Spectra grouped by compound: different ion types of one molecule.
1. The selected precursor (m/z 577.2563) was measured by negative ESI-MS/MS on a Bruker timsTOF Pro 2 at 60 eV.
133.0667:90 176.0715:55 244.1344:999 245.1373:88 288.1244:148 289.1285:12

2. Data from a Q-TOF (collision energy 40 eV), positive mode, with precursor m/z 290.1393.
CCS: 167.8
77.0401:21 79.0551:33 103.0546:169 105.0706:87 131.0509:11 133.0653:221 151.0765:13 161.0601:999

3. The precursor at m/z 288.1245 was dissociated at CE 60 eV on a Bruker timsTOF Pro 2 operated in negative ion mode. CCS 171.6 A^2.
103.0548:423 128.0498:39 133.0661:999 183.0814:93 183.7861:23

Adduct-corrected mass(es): 289.1318 from 577.2563 as [2M-H]-, 289.1320 from 290.1393 as [M+H]+, 289.1318 from 288.1245 as [M-H]-.
Formula: C16H19NO4
Fragments: from the [M-H]- precursor, 183.0814 C13H11O-; 133.0661 C9H9O-; 128.0498 C9H6N-; 103.0548 C8H7-
Smiles: C1C(C(=O)O)CCCN1C(=O)c1ccc2c(c1)CCOC2
